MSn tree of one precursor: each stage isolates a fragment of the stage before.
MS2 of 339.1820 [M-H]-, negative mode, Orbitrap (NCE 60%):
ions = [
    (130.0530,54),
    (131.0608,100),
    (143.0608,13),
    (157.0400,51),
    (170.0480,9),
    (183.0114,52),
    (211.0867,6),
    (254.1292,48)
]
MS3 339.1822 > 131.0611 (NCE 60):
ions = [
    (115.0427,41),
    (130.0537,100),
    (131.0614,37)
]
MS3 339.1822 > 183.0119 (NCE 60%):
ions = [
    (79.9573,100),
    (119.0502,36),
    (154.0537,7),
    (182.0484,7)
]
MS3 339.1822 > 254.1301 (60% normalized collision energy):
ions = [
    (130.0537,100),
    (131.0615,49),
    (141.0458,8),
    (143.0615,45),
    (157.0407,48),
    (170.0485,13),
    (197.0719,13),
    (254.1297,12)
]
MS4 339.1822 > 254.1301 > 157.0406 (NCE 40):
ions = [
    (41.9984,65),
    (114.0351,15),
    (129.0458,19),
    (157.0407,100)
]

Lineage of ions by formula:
C19H23N4O2- -(C11H16N2O2)-> C8H7N2-
C19H23N4O2- -(C4H7NO)-> C15H16N3O- -(C6H11N)-> C9H5N2O-
formula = C19H24N4O2
smiles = CNC(=O)c1cc2cc(NC(=O)C3CCN(C4CC4)CC3)ccc2[nH]1
